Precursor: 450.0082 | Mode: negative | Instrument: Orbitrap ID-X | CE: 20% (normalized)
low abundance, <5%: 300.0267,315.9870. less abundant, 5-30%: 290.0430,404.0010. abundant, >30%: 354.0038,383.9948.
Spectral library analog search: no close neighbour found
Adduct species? [M+HCOO]-
From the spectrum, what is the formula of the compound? C16H8F5NO4S
Calculated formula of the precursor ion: C17H9F5NO6S-
Fragment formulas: 404.0010 C16H7F5NO4S-, 300.0267 C16H5F3NO2-, 290.0430 C15H7F3NO2-
Is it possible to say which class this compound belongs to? Organooxygen compounds / Ethers
Compound: HIF-2alpha-IN-1
Connectivity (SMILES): N#Cc1cc(F)cc(Oc2ccc3c(c2C(F)F)C(O)C(F)(F)S3(=O)=O)c1
